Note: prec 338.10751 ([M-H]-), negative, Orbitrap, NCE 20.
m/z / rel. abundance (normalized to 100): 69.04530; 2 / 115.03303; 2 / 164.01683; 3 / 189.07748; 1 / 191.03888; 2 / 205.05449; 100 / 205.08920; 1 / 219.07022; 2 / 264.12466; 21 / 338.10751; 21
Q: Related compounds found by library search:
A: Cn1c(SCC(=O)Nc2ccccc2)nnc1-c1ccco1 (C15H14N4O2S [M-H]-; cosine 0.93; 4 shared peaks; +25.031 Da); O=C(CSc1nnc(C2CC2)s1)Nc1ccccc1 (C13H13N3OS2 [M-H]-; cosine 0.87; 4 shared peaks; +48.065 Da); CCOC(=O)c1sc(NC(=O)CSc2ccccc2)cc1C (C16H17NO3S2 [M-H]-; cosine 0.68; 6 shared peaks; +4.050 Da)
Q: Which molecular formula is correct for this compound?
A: C17H17N5OS
Q: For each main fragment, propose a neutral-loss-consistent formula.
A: 205.05449 C9H9N4S-
Q: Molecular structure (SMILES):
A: CCn1c(SCC(=O)Nc2ccccc2)nnc1-c1cccnc1
